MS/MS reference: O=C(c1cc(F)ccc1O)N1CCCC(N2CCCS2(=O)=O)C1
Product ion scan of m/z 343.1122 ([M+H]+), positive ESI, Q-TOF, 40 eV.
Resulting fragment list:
m/z 83.030 (24)
m/z 84.082 (999)
m/z 111.025 (42)
m/z 139.020 (500)
m/z 205.101 (250)
